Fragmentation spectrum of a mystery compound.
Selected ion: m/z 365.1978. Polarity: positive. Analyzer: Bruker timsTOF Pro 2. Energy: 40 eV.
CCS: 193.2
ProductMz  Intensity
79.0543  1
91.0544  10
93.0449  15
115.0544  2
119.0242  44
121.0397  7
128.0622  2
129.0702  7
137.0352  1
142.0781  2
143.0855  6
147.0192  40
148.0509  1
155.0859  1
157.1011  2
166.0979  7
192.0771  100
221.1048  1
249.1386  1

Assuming [M+H]+, what neutral mass results? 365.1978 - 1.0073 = 364.1905 Da.
Filtering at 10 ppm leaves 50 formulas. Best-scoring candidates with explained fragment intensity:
C18H25FN4O3 -1.5 ppm, 100%
C21H24N4O2 +1.6 ppm, 100%
C18H28N4O2S -7.6 ppm, 100%
Coverage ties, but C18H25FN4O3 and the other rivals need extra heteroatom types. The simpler C21H24N4O2 is right (+1.6 ppm; RDBE 12).
Annotated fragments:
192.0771 C9H10N3O2+, loss of C12H15N
166.0979 C8H12N3O+, loss of C13H13NO
147.0192 C7H3N2O2+, loss of C14H22N2
143.0855 C11H11+, loss of C10H14N4O2
129.0702 C10H9+, loss of C11H16N4O2
121.0397 C6H5N2O+, loss of C15H20N2O
119.0242 C6H3N2O+, loss of C15H22N2O
93.0449 C5H5N2+, loss of C16H20N2O2
91.0544 C7H7+, loss of C14H18N4O2; benzyl/tropylium
Observed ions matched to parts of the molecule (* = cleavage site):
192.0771 *C(=O)Nc1ccnc(C(=O)N(C)C)c1
166.0979 *Nc1ccnc(C(=O)N(C)C)c1
147.0192 *C(=O)Nc1ccnc(C(*)=O)c1
143.0855 *C(c1ccccc1)C1(*)CCC1
Best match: c1(NC(=O)N2CC3(CCC3)C2c2ccccc2)ccnc(C(=O)N(C)C)c1 [C21H24N4O2]
